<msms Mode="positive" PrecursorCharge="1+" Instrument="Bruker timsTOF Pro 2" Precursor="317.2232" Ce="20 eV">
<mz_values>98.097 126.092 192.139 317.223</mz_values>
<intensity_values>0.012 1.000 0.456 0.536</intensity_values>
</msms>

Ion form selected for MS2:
[M+H]+
Formulas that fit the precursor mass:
C16H29FN2O3 (-0.9 ppm), C19H28N2O2 (+2.7 ppm), C18H33ClO2 (-3.1 ppm), C9H26F2N8O2 (+3.9 ppm); 12 CHNOPSFCl formulas within 10 ppm
Composition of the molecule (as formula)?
C19H28N2O2
Write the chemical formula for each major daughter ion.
192.139 C12H18NO+; 126.092 C7H12NO+
What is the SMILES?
O=C(C1CCCNCC1)N1CCOC(CCc2ccccc2)C1
